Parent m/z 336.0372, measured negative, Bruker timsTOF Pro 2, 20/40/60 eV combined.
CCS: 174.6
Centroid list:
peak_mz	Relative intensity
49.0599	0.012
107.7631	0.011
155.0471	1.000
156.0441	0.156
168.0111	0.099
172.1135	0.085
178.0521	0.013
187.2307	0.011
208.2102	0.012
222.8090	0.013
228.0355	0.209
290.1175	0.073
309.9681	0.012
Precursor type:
[M-H]-
Candidate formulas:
C12H11ClF3N3O3 (+1.1 ppm), C15H13ClFN3OS (-2.1 ppm), C9H13Cl2N7O3 (-3.6 ppm), C10H13ClFN5O3S (+9.8 ppm); 97 CHNOPSFCl formulas within 10 ppm
What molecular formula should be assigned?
C12H11ClF3N3O3
Can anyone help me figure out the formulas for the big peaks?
155.0471 C6H7N2O3-
Proposed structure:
NC(=O)C1(NC(=O)c2ncc(C(F)(F)F)cc2Cl)CCOC1
State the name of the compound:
N-(3-carbamoyloxolan-3-yl)-3-chloro-5-(trifluoromethyl)pyridine-2-carboxamide
